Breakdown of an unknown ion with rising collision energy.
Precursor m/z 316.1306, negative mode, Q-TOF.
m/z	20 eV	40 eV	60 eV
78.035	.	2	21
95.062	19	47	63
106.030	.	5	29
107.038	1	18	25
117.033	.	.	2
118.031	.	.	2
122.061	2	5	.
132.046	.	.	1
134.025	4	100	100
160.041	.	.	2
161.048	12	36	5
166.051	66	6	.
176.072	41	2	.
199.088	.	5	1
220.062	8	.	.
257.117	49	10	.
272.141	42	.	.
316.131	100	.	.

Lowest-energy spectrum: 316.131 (C16H18N3O4-) on top. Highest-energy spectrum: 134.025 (C7H4NO2-) on top.
- Which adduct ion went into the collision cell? [M-H]-
- Main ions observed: 272.141 C15H18N3O2-; 176.072 C10H10NO2-; 166.051 C8H8NO3-; 161.048 C9H7NO2-; 134.025 C7H4NO2-; 107.038 C6H5NO-; 106.030 C6H4NO-; 95.062 C5H7N2-
- Which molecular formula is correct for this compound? C16H19N3O4
- Write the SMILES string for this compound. COc1ccc(NC(=O)CCn2nc(C)cc2C)c(C(=O)O)c1
- Identify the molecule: 2-[3-(3,5-dimethyl-1H-pyrazol-1-yl)propanamido]-5-methoxybenzoic acid
